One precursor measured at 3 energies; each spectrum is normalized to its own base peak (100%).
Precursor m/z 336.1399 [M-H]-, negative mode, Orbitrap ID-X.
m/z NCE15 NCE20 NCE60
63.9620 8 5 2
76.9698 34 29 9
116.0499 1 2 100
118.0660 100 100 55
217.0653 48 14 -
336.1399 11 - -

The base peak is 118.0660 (C8H8N-) when the collision energy is low and 116.0499 (C8H6N-) when it is high.
1. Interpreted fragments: 217.0653 C8H13N2O3S-, 118.0660 C8H8N-, 116.0499 C8H6N-, 76.9698 CHO2S-
2. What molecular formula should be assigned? C16H23N3O3S
3. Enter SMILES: CS(=O)(=O)NCC1CCCCN1C(=O)N1CCc2ccccc21
